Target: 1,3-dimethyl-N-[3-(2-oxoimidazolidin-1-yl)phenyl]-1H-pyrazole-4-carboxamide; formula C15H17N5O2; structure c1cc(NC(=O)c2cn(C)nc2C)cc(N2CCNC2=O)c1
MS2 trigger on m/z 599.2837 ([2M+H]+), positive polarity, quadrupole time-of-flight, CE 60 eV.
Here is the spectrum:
m/z 282.1381   36%; 204.0799   10%; 161.0741   8%; 123.0557   94% [C6H7N2O+]; 97.0764   100% [C5H9N2+]; 95.0607   14% [C5H7N2+].
CCS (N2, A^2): 229.8
